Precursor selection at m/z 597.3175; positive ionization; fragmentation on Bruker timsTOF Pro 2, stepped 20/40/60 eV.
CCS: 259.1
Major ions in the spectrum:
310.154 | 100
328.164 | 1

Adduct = [2M+Na]+
Formula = C16H21N3O2
